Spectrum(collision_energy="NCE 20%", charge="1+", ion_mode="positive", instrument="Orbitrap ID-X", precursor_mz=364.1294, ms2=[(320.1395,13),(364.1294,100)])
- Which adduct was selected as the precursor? [M+H]+
- Formula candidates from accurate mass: C10H21ClF3N7S (+0.4 ppm), C20H17N3O4 (+0.6 ppm), C14H18N7O3P (+3.4 ppm), C15H17F4N3O3 (+4.2 ppm); 49 CHNOPSFCl formulas within 5 ppm
- Identify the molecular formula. C20H17N3O4
- Proposed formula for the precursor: C20H18N3O4+
- Any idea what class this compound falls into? Alkaloids and derivatives / Camptothecins
- SMILES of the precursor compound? CCC1(O)C(=O)OCc2c1cc1n(c2=O)Cc2cc3c(N)cccc3nc2-1
- Exam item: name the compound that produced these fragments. 9-Aminocamptothecin
